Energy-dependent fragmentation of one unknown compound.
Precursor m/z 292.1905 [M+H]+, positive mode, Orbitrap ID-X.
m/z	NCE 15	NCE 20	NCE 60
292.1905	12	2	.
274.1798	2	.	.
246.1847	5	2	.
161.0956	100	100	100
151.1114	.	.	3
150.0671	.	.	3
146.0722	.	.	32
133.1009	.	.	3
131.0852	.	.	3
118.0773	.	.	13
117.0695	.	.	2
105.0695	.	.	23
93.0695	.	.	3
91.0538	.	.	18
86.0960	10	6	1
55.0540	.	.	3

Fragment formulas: 161.0956 C11H13O+; 146.0722 C10H10O+; 118.0773 C9H10+
Determine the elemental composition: C17H25NO3
Can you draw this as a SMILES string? CC(C)CC(NC(=O)c1ccc(C(C)(C)C)cc1)C(=O)O
